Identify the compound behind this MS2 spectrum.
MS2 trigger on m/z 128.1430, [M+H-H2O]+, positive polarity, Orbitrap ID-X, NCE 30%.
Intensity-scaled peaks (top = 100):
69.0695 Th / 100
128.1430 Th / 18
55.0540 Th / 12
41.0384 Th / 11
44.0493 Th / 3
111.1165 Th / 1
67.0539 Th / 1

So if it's [M+H-H2O]+, the molecule itself is 128.1430 + 17.0033 = 145.1463 Da.
Tolerance 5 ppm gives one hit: C8H19NO, mass error -2.6 ppm, RDBE 0.
Top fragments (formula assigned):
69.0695 C5H9+, loss of C3H9N
55.0540 C4H7+, loss of C4H11N
44.0493 C2H6N+, loss of C6H12
41.0384 C3H5+, loss of C5H13N
Which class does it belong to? Organic oxygen compounds > Organooxygen compounds > Alcohols and polyols
Candidate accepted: CC(N)CCCC(C)(C)O, C8H19NO.
